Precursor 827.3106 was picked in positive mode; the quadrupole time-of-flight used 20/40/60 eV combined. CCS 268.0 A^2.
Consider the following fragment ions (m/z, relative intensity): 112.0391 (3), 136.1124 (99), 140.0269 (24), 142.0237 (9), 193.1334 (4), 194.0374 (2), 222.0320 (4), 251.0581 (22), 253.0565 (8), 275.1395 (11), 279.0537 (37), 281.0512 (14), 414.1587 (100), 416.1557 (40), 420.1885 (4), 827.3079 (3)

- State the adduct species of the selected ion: [2M+H]+
- MolecularFormula: C22H24ClN3O3
- Ion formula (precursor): C44H49Cl2N6O6+
- Putative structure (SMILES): Cc1cc(C)c(NC(=O)CNC(=O)C2CC(=O)N(c3ccccc3Cl)C2)c(C)c1
